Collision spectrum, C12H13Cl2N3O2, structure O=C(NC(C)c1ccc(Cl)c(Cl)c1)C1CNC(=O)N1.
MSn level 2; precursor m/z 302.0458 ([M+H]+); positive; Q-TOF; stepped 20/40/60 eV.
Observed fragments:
85.0406	23	C3H5N2O+
101.0383	23	C8H5+
102.0471	38	C8H6+
103.0556	4	C8H7+
130.0617	15	C4H8N3O2+
137.0159	30	C8H6Cl+
138.0233	15	C8H7Cl+
160.0967	2
172.9924	100	C8H7Cl2+
Ion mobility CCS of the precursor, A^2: 175.3
